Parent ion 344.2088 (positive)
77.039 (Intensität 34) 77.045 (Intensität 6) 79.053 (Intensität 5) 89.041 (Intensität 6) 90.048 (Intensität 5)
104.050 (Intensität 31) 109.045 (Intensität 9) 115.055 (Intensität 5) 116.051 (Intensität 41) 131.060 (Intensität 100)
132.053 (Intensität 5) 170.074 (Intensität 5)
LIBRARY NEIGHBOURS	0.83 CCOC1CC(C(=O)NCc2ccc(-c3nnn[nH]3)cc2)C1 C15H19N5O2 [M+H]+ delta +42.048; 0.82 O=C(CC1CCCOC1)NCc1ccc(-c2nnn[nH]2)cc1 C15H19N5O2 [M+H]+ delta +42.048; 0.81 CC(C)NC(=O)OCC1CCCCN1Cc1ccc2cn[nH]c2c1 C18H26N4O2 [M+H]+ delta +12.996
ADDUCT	[M+H]+
CANDIDATE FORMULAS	C18H25N5O2 (+2.0 ppm), C16H30N3O3P (-2.8 ppm), C15H26F5N3 (-9.2 ppm); 29 CHNOPSFCl formulas within 10 ppm
FORMULA	C18H25N5O2
DIAGNOSTIC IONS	77.039 = phenyl
SMILES	CC(OC1CCCCCC1)C(=O)NCc1ccc(-c2nnn[nH]2)cc1
INSTRUMENT	Bruker timsTOF Pro 2
COLLISION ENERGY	60 eV
CCS	190.2
